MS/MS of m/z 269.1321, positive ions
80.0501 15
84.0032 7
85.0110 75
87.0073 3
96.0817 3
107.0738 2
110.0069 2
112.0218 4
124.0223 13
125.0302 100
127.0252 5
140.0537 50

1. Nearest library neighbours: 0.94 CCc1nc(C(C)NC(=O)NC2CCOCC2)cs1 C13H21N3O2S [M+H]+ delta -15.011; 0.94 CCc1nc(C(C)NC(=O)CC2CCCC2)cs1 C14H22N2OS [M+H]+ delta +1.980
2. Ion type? [M+H]+
3. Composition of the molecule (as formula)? C13H20N2O2S
4. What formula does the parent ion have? C13H21N2O2S+
5. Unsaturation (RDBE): 5
6. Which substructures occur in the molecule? amide; alcohol; thiazole
7. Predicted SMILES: CCc1nc(C(C)NC(=O)C2(O)CCCC2)cs1
8. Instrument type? Bruker timsTOF Pro 2
9. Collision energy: 60 eV
10. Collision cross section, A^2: 162.0
